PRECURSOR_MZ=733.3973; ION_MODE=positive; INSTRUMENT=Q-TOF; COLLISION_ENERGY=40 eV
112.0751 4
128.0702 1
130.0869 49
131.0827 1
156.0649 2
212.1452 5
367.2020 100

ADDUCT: [2M+H]+
FORMULA: C22H26N2O3
FRAGMENTS: 367.2020 C22H27N2O3+; 212.1452 C15H18N+; 130.0869 C6H12NO2+
SMILES: O=C(O)C1CCN(C(=O)NCCC(c2ccccc2)c2ccccc2)CC1
